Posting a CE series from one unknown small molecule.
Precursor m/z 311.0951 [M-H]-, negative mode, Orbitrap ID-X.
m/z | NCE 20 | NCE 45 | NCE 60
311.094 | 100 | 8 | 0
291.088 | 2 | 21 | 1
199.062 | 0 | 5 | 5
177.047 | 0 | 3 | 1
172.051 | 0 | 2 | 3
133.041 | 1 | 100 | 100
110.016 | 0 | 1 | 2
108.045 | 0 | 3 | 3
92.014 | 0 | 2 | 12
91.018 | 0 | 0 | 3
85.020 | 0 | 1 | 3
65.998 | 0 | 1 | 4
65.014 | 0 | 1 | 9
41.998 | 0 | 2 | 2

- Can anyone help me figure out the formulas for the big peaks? 291.088 C16H11N4O2-
- Determine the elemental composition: C16H13FN4O2
- Tentative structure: Oc1cccc(Nc2ncc(F)c(Nc3cccc(O)c3)n2)c1
